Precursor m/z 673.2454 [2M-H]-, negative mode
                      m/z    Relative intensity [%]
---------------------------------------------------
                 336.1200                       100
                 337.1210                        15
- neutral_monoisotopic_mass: 337.1263
- Based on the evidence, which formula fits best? C14H14F3N7
- Which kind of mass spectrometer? Bruker timsTOF Pro 2
- Which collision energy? 20 eV
- CCS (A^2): 246.0
